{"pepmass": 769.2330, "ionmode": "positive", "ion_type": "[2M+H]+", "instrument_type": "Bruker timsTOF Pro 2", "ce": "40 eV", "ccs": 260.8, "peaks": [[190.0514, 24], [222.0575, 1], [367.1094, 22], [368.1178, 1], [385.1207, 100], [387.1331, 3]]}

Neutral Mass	384.1121
Formula	C20H17FN2O5
Smiles	CC1Oc2c(cccc2C(=O)N2CCc3c(F)ccc(C(=O)O)c3C2)NC1=O
